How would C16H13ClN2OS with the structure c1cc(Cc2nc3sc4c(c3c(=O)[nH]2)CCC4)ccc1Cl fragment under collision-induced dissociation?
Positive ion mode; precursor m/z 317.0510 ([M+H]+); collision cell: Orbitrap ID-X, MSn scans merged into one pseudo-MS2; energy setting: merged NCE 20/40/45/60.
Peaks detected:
43.0179	3
65.0385	3
92.0494	4
104.0494	5
109.0106	4
116.0494	3
121.0106	3
122.0058	14
123.0262	3
125.0152	8 C7H6Cl+
136.0216	5
160.0215	5
162.0372	3
163.0325	8 C8H7N2S+
164.0165	4
166.0322	5
178.0322	38
196.0427	5
205.0431	100 C10H9N2OS+
317.0510	68 C16H14ClN2OS+
